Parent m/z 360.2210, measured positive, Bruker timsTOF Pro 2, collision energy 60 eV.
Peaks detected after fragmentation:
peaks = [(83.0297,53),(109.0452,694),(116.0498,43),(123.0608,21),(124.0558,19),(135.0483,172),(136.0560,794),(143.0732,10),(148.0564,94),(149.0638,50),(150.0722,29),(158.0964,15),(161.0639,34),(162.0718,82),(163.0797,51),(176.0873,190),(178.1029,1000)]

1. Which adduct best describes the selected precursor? [M+H]+
2. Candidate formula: C19H26FN5O
3. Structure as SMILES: C1C(c2nnc[nH]2)CC(CNCc2c(F)cccc2N2CCCC2)C1O
